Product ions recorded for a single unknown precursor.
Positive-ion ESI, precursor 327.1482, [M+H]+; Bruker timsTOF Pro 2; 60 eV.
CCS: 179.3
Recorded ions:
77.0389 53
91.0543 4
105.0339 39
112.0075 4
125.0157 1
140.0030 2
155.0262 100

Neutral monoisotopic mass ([M+H]+): 327.1482 - 1.0073 = 326.1409 Da
Accurate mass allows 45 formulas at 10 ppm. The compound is C16H23ClN2O3 (+3.7 ppm, 6 rings plus double bonds).
Fragments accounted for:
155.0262 C8H8ClO+, loss of C8H16N2O2
112.0075 C6H5Cl+, loss of C10H19N2O3
105.0339 C7H5O+, loss of C9H19ClN2O2
91.0543 C7H7+, loss of C9H17ClN2O3; benzyl/tropylium
77.0389 C6H5+, loss of C10H19ClN2O3; phenyl
Assign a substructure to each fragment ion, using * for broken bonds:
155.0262 *Cc1ccc(OC)c(Cl)c1
112.0075 *c1ccc(*)c(Cl)c1
105.0339 *c1ccc(OC)c(*)c1
We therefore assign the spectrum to CNC(=O)C1(COC)CCCN1Cc1ccc(OC)c(Cl)c1, a compound of formula C16H23ClN2O3.
